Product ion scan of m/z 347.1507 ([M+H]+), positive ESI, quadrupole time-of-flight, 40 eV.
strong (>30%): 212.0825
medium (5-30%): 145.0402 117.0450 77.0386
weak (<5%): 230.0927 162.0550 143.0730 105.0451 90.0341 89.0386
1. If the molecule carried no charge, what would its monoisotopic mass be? 346.1430
2. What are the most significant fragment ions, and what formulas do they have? 212.0825 C12H10N3O+, 89.0386 C7H5+, 77.0386 C6H5+
3. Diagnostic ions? 77.0386 = phenyl
4. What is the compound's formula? C20H18N4O2
5. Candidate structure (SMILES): O=C(c1nc(C2CC2)n(-c2ccccc2)n1)N1CCOc2ccccc21
